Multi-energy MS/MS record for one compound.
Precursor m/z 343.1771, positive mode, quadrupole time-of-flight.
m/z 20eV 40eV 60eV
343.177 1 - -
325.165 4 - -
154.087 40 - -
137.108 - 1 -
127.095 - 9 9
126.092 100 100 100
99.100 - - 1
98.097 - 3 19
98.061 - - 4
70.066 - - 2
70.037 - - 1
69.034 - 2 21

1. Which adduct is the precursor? [M+H]+
2. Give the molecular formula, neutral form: C18H22N4O3
3. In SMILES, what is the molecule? CCC(C(=O)NCc1noc(-c2ccccc2C)n1)N1CCCC1=O
